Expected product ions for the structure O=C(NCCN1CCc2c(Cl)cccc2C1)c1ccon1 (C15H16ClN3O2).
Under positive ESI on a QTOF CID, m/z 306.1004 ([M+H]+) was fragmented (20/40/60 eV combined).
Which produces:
95.0244 (14, C4H3N2O+), 96.0085 (54, C4H2NO2+), 115.0548 (3, C9H7+), 116.0619 (3, C9H8+), 139.0506 (100, C6H7N2O2+), 168.0579 (19, C9H11ClN+), 194.0735 (5, C11H13ClN+), 306.1008 (69, C15H17ClN3O2+)
Collision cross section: 169.5
